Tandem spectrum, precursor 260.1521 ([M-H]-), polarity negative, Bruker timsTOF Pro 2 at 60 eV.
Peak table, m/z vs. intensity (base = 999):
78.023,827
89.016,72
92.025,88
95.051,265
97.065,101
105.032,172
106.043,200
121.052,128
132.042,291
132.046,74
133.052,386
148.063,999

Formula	C13H19N5O
Smiles	Cc1nnc2ccc(NCC3CCCCC3O)nn12
